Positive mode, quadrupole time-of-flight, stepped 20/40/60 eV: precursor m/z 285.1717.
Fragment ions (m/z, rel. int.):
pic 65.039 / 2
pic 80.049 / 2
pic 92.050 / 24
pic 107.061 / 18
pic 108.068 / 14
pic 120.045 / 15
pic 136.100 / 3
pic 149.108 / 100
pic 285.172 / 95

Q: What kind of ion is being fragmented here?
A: [M+H]+
Q: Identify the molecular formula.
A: C16H20N4O
Q: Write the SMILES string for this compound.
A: Cc1ccc(C(=O)NCCc2cn3c(n2)CCCC3)cn1
